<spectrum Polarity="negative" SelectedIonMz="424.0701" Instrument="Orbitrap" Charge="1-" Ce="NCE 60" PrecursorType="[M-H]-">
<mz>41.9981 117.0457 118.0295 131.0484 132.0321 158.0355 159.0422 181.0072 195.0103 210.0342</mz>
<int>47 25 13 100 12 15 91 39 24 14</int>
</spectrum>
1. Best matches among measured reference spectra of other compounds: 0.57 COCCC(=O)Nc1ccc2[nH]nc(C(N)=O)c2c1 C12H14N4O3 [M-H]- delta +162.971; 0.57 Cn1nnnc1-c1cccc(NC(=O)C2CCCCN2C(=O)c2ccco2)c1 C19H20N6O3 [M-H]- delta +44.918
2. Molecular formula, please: C17H14F3N5O3S
3. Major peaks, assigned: 159.0422 C8H6F3-; 41.9981 CNO-
4. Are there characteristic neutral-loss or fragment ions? 41.9981 = cyanate
5. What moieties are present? amide, sulfonamide, benzene ring, trifluoromethyl
6. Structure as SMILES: Cn1nnnc1-c1cccc(S(=O)(=O)NC(=O)Cc2ccc(C(F)(F)F)cc2)c1
